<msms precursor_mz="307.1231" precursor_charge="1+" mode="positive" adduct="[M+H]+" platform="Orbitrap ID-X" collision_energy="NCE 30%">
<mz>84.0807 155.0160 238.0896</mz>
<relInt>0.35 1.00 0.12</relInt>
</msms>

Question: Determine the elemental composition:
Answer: C14H18N4O2S
Question: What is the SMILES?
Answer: Cc1sc(C(=O)O)cc1CN1CCCC(n2cncn2)C1
